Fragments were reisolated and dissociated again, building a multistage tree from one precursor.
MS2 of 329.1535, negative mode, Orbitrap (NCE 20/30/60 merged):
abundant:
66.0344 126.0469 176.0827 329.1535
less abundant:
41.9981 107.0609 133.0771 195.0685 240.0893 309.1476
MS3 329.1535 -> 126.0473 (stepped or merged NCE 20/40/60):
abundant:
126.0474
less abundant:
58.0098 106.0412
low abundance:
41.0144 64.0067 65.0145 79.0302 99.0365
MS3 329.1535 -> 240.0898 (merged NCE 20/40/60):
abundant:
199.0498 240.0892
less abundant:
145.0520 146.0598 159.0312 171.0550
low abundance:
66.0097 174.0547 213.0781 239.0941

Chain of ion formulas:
C16H18FN6O- -(C11H13N3O)-> C5H5FN3-
1. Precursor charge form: [M-H]-
2. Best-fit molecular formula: C16H19FN6O
3. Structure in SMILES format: Cc1ncnc(N2CCN(C(=O)c3cc(C4CC4)[nH]n3)CC2)c1F
